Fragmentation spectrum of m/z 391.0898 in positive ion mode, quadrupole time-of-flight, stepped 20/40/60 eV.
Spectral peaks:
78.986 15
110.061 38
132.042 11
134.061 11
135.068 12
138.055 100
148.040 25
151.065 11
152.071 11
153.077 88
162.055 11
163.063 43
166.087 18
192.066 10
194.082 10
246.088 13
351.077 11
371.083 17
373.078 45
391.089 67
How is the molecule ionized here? [M+H]+
What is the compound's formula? C14H16F2N4O5S
Write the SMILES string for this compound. COc1ccc(NC(=O)Cn2nc(C(F)F)c(S(C)(=O)=O)n2)cc1OC
Putative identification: 2-[4-(difluoromethyl)-5-methanesulfonyl-2H-1,2,3-triazol-2-yl]-N-(3,4-dimethoxyphenyl)acetamide
